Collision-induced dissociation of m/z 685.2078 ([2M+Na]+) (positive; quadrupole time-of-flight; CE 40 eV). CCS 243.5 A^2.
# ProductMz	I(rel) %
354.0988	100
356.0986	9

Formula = C14H21NO6S
Fragments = 354.0988 C14H21NNaO6S+
